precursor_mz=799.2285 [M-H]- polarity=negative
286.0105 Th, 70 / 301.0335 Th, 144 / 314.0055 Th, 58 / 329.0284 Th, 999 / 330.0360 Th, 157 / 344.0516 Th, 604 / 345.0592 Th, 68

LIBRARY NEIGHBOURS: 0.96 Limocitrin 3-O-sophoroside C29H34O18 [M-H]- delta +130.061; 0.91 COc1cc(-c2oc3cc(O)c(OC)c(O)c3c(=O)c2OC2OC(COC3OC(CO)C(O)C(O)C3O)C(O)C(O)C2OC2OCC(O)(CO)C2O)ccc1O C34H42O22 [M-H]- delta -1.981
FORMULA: C35H44O21
PRECURSOR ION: C35H43O21-
FRAGMENTS: 344.0516 C17H12O8-; 330.0360 C16H10O8-; 329.0284 C16H9O8-
CLASS: Flavonoid glycosides
SMILES: COc1cc(-c2oc3cc(O)c(OC)c(O)c3c(=O)c2OC2OC(COC3OC(C)C(O)C(O)C3O)C(O)C(O)C2OC2OC(C)C(O)C(O)C2O)ccc1O
INSTRUMENT: Orbitrap ID-X
COLLISION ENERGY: 45% (normalized)
